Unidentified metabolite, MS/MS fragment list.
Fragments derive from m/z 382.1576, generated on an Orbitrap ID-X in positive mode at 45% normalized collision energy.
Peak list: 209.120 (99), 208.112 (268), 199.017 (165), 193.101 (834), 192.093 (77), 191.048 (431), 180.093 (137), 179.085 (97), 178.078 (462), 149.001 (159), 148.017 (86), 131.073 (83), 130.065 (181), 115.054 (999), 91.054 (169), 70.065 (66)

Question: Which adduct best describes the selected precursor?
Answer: [M+H]+
Question: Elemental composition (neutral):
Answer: C21H23N3O2S
Question: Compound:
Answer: 4-phenyl-2-{[1-(propan-2-yl)-1H-imidazol-4-yl]sulfonyl}-1,2,3,4-tetrahydroisoquinoline
Question: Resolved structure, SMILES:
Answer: CC(C)n1cnc(S(=O)(=O)N2Cc3ccccc3C(c3ccccc3)C2)c1
